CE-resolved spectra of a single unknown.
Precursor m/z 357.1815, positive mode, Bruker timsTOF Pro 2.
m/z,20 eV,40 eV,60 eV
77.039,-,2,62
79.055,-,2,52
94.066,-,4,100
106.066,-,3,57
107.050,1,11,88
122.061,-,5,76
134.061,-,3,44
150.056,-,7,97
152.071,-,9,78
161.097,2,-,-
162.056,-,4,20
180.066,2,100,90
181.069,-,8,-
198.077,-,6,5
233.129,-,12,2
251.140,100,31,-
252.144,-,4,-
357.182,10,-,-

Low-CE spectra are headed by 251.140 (C13H19N2O3+); high-CE spectra are headed by 94.066 (C6H8N+).
Question: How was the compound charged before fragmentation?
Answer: [M+H]+
Question: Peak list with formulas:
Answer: 251.140 C13H19N2O3+, 233.129 C13H17N2O2+, 180.066 C9H10NO3+, 162.056 C9H8NO2+, 152.071 C8H10NO2+, 150.056 C8H8NO2+, 134.061 C8H8NO+, 122.061 C7H8NO+
Question: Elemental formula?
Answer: C20H24N2O4
Question: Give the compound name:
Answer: 2,2-dimethyl-4-[2-(oxan-4-yl)-1,3-oxazole-4-carbonyl]-2,3,4,5-tetrahydro-1,4-benzoxazepine
Question: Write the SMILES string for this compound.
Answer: c1ccc2c(c1)OC(C)(C)CN(C(=O)c1coc(C3CCOCC3)n1)C2
